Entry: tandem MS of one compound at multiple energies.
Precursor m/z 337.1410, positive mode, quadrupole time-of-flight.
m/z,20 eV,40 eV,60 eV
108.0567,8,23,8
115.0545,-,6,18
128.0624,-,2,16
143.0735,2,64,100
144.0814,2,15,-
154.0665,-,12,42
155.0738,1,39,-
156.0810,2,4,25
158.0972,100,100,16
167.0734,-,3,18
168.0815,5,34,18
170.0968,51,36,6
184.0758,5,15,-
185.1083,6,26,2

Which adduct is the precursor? [M+H]+. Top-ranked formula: C17H16N6O2. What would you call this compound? 5-methyl-1-[2-(pyrazin-2-yl)-1,2,3,4-tetrahydroisoquinolin-5-yl]-1H-1,2,3-triazole-4-carboxylic acid. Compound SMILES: c12c(cccc1-n1nnc(C(=O)O)c1C)CN(c1cnccn1)CC2.
